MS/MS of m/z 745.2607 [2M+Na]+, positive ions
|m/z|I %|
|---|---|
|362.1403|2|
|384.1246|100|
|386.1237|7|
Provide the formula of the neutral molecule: C19H23NO4S
Assign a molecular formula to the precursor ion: C38H46N2NaO8S2+
Formula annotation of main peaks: 384.1246 C19H23NNaO4S+
Which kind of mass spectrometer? Bruker timsTOF Pro 2
Which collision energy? 20 eV
Collision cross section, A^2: 255.6
